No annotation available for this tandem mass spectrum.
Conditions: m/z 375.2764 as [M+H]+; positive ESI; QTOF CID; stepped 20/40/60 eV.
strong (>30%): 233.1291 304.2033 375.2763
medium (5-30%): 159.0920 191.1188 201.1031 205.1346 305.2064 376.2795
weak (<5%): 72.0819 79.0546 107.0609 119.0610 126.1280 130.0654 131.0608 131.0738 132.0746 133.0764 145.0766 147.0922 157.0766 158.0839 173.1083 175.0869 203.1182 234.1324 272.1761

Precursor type [M+H]+; M(neutral) = 375.2764 - 1.0073 = 374.2691 Da.
Against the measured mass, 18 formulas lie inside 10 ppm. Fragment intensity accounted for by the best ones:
C21H34N4O2 +2.5 ppm, 80%
C11H32F2N10O2 +3.6 ppm, 55%
C16H35ClN8 +4.8 ppm, 61%
Formula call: C21H34N4O2 | +2.5 ppm | RDBE 7
Fragment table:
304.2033 C17H26N3O2+, loss of pyrrolidine (C4H9N)
233.1291 C13H17N2O2+, loss of C8H18N2
205.1346 C12H17N2O+, loss of C9H18N2O
201.1031 C12H13N2O+, loss of C9H22N2O
191.1188 C11H15N2O+, loss of C10H20N2O
173.1083 C11H13N2+, loss of C10H22N2O2
159.0920 C10H11N2+, loss of C11H24N2O2
133.0764 C8H9N2+, loss of C13H26N2O2
Give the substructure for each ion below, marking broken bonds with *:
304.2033 *C(C)(C)CNC(=O)C1C2CCC1(c1ccnn1CCOC)C2
233.1291 *C(=O)C1C2CCC1(c1ccnn1CCOC)C2
205.1346 *C1C2CCC1(c1ccnn1CCOC)C2
201.1031 *CCn1nccc1C12CCC(C1)C2C(*)=O
Compound: COCCn1nccc1C12CCC(C1)C2C(=O)NCC(C)(C)N1CCCC1; Formula: C21H34N4O2
Exact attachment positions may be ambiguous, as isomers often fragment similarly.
